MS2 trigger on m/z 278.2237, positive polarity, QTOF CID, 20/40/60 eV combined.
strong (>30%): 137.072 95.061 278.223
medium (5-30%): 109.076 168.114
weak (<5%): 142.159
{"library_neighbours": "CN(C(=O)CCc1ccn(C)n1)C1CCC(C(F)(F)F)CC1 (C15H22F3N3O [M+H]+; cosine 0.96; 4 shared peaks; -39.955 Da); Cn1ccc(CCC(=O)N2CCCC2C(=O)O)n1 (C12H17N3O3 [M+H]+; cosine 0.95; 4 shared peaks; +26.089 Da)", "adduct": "[M+H]+", "neutral_mass": "277.2154", "formula": "C16H27N3O", "fragments": "168.114 C8H14N3O+, 137.072 C7H9N2O+, 109.076 C6H9N2+, 95.061 C5H7N2+", "smiles": "CC(C1CCCCC1)N(C)C(=O)CCc1ccn(C)n1"}
